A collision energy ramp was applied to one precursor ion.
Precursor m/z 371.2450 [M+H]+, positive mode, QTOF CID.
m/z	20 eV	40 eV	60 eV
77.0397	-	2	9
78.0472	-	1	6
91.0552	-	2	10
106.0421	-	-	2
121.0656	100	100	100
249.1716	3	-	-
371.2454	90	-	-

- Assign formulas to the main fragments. 121.0656 C8H9O+
- Which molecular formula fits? C21H30N4O2
- Putative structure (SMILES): CCCn1cc(C(=O)NCC2CCN(Cc3ccc(OC)cc3)CC2)cn1
- Which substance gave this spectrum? N-({1-[(4-methoxyphenyl)methyl]piperidin-4-yl}methyl)-1-propyl-1H-pyrazole-4-carboxamide
